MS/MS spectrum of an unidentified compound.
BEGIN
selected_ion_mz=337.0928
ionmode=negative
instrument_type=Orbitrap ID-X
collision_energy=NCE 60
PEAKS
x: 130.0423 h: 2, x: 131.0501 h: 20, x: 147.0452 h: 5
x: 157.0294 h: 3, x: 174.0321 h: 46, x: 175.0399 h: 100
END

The [M-H]- assignment implies a neutral mass of 337.0928 + 1.0073 = 338.1001 Da.
Accurate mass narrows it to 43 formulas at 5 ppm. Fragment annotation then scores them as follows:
C16H18O8 -0.3 ppm, 100%
C10H11FN10O3 +0.3 ppm, 100%
C11H15N8O3P -1.2 ppm, 100%
C17H22O3S2 -2.8 ppm, 100%
C17H14N4O4 -4.2 ppm, 100%
Tie-break: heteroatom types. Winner C16H18O8 (-0.3 ppm, RDBE 8); runner-up C17H22O3S2 needs more element kinds.
Subformula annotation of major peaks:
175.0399 C10H7O3-, loss of an anhydrohexose (C6H10O5)
174.0321 C10H6O3-, loss of C6H11O5
157.0294 C10H5O2-, loss of a hexose (C6H12O6)
147.0452 C9H7O2-, loss of C7H10O6
131.0501 C9H7O-, loss of C7H10O7
Biosynthetic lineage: Polyketides; Naphthalenes; Naphthalenes and derivatives
What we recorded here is alpha-Hydrojuglone 4-glucoside, with formula C16H18O8 and SMILES OCC1OC(Oc2ccc(O)c3cccc(O)c23)C(O)C(O)C1O.
